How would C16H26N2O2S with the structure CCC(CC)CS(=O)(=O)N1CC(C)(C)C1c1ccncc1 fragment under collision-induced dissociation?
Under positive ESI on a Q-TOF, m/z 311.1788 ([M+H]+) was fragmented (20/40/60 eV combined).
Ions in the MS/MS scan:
weak [0-5%]: 133.077
medium [5-30%]: 80.049 [C5H6N+]; 93.058 [C6H7N+]; 107.061 [C6H7N2+]; 119.061 [C7H7N2+]; 134.097 [C9H12N+]; 147.092 [C9H11N2+]; 255.116 [C12H19N2O2S+]
strong [30-100%]: 79.042 [C5H5N+]; 105.045 [C6H5N2+]; 161.108 [C10H13N2+]; 311.180 [C16H27N2O2S+]
CCS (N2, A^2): 181.0
